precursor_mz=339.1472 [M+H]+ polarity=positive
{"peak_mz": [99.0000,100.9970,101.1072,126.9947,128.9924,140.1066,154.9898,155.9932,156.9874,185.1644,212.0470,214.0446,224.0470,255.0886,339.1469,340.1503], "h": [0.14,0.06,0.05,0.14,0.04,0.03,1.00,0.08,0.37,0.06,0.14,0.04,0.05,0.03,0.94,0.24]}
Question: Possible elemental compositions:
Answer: C17H23ClN2O3 (+0.6 ppm), C16H28Cl2O3 (-4.8 ppm), C15H20ClFN6 (-6.7 ppm); 53 CHNOPSFCl formulas within 10 ppm
Question: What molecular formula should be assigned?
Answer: C17H23ClN2O3
Question: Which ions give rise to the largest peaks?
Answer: 212.0470 C10H11ClNO2+; 154.9898 C7H4ClO2+; 99.0000 C5H4Cl+
Question: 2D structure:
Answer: O=C(c1ccc(O)c(Cl)c1)N1CCCN(C2CCOCC2)CC1
Question: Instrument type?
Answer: Bruker timsTOF Pro 2
Question: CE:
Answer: 20/40/60 eV combined
Question: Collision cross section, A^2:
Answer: 180.2
